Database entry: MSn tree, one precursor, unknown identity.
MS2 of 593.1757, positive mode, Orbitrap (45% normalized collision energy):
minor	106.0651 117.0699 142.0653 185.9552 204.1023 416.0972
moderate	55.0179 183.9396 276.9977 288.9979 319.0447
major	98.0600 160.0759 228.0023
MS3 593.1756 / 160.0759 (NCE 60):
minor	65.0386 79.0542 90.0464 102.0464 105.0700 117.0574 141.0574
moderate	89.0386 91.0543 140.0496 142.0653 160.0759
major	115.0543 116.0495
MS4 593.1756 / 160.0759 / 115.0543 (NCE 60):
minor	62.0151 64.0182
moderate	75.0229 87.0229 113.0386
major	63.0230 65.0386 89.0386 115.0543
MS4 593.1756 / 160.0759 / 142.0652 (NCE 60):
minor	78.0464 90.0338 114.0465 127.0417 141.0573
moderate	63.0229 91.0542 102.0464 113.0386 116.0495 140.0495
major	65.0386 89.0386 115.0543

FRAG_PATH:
C30H34BrN4O4+, minus C20H24BrN3O3 gives C10H10NO+, minus CH3NO gives C9H7+
C30H34BrN4O4+, minus C20H24BrN3O3 gives C10H10NO+, minus H2O gives C10H8N+
1. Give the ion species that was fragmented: [M]+
2. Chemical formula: C30H34BrN4O4+
3. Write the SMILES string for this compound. CCC[n+]1cc(Br)cc(C(=O)N(CCC(=O)NCCOC(=O)N2CCc3ccccc3C2)c2ccccc2)c1
